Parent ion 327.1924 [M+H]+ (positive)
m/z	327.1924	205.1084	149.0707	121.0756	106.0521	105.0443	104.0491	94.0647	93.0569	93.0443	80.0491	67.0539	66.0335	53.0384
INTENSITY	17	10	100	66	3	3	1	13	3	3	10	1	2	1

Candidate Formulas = C17H22N6O (-1.2 ppm), C22H24F2 (+1.6 ppm), C12H22F4N6 (+2.8 ppm); 17 CHNOPSFCl formulas within 5 ppm
Formula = C17H22N6O
Fragments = 205.1084 C10H13N4O+, 149.0707 C8H9N2O+, 121.0756 C7H9N2+, 94.0647 C6H8N+, 80.0491 C5H6N+
Smiles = Cn1ncc(C(=O)N2CCCC(c3ccnc(N)n3)C2)c1C1CC1
Instrument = Orbitrap ID-X
Collision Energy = merged NCE 20/30/60
